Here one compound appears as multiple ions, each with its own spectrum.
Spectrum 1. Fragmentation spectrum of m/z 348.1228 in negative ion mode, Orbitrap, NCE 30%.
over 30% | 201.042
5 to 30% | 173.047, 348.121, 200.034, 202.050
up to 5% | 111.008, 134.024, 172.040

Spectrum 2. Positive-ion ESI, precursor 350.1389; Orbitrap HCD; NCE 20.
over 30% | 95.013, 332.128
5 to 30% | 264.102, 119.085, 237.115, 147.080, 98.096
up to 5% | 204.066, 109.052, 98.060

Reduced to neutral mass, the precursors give 349.1301 from 348.1228 as [M-H]-, 349.1316 from 350.1389 as [M+H]+.
{"formula": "C21H19NO4", "fragments": "from the [M+H]+ precursor, 332.128 C21H18NO3+; 264.102 C17H14NO2+; 237.115 C16H15NO+; 119.085 C9H11+; 95.013 C5H3O2+", "smiles": "Cc1ccc(C(=O)C(C)Oc2cccc(NC(=O)c3ccco3)c2)cc1"}
